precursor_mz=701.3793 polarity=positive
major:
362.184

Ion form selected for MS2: [2M+Na]+. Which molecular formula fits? C20H25N3O2. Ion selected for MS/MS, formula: C40H50N6NaO4+. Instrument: Bruker timsTOF Pro 2. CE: 40 eV. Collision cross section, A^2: 252.1.
